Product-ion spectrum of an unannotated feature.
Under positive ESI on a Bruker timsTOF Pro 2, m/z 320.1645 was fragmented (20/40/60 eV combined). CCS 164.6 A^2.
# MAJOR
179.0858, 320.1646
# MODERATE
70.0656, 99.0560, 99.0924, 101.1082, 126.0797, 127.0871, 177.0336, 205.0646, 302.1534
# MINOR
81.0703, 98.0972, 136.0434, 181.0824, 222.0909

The [M+H]+ assignment implies a neutral mass of 320.1645 - 1.0073 = 319.1572 Da.
Taking C13H25N3O4S from the 30 candidates at 10 ppm (+2.0 ppm error, RDBE 3).
Interpreting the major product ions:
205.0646 C7H13N2O3S+, loss of C6H13NO
179.0858 C6H15N2O2S+, loss of C7H11NO2
126.0797 C6H10N2O+, loss of C7H16NO3S
101.1082 C5H13N2+, loss of C8H13NO4S
99.0924 C5H11N2+, loss of C8H15NO4S
Note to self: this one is CC1(C)OCCC1NC(=O)N1CCCN(S(C)(=O)=O)CC1, C13H25N3O4S.
